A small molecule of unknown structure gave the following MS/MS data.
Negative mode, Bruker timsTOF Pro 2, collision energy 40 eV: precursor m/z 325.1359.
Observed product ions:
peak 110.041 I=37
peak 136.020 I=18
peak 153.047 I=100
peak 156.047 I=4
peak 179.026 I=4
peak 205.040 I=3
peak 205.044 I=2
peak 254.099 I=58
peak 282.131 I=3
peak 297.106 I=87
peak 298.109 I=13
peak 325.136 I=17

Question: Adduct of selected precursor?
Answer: [M-H]-
Question: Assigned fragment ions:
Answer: 297.106 C17H14FN2O2-; 254.099 C16H13FNO-; 153.047 C7H6FN2O-
Question: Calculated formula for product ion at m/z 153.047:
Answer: C7H6FN2O-
Question: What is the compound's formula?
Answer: C19H19FN2O2
Question: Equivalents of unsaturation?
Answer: 11
Question: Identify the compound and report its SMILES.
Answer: NC(=O)c1cc(NC(=O)C2(Cc3ccccc3)CCC2)ccc1F
